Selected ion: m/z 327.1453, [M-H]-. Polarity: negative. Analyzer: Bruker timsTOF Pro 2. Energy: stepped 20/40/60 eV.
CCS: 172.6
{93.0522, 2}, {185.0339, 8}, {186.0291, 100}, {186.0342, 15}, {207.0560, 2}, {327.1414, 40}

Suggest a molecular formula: C15H19F3N4O. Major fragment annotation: 186.0291 C7H3F3N3-; 185.0339 C8H4F3N2-. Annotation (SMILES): c1(C#N)ccc(C(F)(F)F)nc1NCCCC(=O)N(CC)CC.
